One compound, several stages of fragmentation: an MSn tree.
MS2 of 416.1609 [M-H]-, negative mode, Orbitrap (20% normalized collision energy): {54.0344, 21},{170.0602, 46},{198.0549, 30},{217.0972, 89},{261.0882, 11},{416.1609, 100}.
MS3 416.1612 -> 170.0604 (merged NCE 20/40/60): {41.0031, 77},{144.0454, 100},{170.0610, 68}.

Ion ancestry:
C24H22N3O4- -(C13H14N2O3)-> C11H8NO-
Q: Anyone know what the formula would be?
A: C24H23N3O4
Q: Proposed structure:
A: COc1ccc(OC)c(-c2cc(C(=O)NCc3ccc(-c4ccoc4)cc3)n(C)n2)c1
